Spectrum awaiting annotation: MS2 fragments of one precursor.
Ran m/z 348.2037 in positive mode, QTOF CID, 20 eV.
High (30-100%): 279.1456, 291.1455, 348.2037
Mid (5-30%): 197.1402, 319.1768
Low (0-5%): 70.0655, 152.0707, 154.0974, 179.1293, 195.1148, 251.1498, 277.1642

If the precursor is [M+H]+, then M = 348.2037 - 1.0073 = 347.1964 Da.
Mass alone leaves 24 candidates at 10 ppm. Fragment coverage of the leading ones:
C17H25N5O3 +2.0 ppm, 100%
C15H30N3O4P -2.8 ppm, 100%
C12H26ClN9O +4.4 ppm, 100%
C11H26N9O2P +4.9 ppm, 100%
Candidate C17H25N5O3 preferred (+2.0 ppm, RDBE 8); candidates such as C15H30N3O4P achieve the same coverage only with more heteroatom kinds.
Breaking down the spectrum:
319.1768 C16H23N4O3+, loss of CH3N
291.1455 C14H19N4O3+, loss of C3H7N
279.1456 C13H19N4O3+, loss of C4H7N
251.1498 C12H19N4O2+, loss of C5H7NO
197.1402 C9H17N4O+, loss of C8H9NO2
Top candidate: 1-cyclopropyl-4-[2-(3-propyl-1H-1,2,4-triazol-5-yl)morpholine-4-carbonyl]pyrrolidin-2-one, C17H25N5O3, SMILES CCCc1n[nH]c(C2CN(C(=O)C3CC(=O)N(C4CC4)C3)CCO2)n1
